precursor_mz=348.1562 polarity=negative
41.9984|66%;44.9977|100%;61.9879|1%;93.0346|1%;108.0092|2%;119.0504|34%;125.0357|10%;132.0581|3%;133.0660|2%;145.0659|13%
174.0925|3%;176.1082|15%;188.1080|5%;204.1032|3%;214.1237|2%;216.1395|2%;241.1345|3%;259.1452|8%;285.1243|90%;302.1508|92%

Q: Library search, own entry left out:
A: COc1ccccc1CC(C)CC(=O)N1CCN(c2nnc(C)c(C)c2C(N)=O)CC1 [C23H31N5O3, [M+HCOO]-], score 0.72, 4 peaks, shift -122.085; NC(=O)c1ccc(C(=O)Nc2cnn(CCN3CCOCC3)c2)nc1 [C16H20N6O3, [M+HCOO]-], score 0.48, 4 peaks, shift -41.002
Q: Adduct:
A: [M+HCOO]-
Q: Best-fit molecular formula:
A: C16H21N3O3
Q: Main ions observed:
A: 302.1508 C16H20N3O3-, 285.1243 C16H17N2O3-, 41.9984 CNO-
Q: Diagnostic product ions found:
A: 41.9984 = cyanate
Q: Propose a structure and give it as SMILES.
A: c1cc(O)ccc1C1CCN(C(=O)C2(NC(N)=O)CC2)CC1
Q: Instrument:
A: Orbitrap ID-X, MSn scans merged into one pseudo-MS2
Q: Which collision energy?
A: stepped or merged NCE 15/20/40/60
